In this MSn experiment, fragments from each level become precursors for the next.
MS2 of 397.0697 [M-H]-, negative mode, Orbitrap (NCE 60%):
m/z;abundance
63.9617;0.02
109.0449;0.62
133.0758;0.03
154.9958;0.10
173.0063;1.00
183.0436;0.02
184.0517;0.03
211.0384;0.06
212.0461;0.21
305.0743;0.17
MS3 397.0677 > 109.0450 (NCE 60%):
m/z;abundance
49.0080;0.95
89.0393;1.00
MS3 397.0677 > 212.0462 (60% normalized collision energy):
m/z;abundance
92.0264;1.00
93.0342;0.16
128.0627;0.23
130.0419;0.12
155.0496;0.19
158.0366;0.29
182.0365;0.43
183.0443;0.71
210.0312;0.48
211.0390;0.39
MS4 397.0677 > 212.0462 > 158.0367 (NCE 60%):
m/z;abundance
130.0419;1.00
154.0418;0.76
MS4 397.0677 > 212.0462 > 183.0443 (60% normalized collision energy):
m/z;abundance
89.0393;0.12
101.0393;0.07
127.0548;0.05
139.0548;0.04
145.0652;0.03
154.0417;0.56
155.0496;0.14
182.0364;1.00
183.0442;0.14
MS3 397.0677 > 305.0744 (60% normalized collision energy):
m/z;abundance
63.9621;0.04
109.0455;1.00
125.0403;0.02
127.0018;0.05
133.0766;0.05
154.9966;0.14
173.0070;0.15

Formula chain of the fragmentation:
C17H18FN2O4S2- -(C2H4O2S)-> C15H14FN2O2S-
Q: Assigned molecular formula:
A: C17H19FN2O4S2
Q: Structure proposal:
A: Cc1ccc(N2CCCS2(=O)=O)cc1NS(=O)(=O)c1ccc(F)cc1C
